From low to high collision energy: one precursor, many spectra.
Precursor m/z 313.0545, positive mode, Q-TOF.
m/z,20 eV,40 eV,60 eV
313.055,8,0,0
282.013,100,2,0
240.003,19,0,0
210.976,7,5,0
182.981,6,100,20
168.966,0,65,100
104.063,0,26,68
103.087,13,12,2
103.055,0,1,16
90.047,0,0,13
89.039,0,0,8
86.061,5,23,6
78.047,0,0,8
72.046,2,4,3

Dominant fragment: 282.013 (C12H13BrNO2+) at low energy, 168.966 (C7H6Br+) at high energy.
Question: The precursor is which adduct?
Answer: [M+H]+
Question: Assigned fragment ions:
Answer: 282.013 C12H13BrNO2+, 240.003 C10H11BrNO+, 182.981 C8H8Br+, 168.966 C7H6Br+, 104.063 C8H8+, 103.087 C4H11N2O+, 103.055 C8H7+, 90.047 C7H6+
Question: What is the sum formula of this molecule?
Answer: C13H17BrN2O2
Question: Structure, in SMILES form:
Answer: CNC(=O)CCNC(=O)CCc1ccc(Br)cc1
Question: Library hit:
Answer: 3-[3-(4-bromophenyl)propanamido]-N-methylpropanamide
